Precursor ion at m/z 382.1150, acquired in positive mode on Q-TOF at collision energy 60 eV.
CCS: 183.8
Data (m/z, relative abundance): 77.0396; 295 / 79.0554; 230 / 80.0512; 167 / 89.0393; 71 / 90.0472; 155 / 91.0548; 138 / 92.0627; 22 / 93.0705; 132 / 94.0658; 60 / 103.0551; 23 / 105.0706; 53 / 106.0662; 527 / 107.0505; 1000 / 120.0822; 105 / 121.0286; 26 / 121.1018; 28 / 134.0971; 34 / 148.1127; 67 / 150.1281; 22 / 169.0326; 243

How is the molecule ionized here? [M+H]+
Formula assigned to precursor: C18H24NO4S2+
Which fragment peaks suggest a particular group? 77.0396 = phenyl
Assigned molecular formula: C18H23NO4S2
Functional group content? sulfone, sulfonamide, benzene ring, pyrrolidine
Which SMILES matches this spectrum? Cc1ccc(S(C)(=O)=O)cc1S(=O)(=O)N1CC2C3C=CC(CC3)C2C1
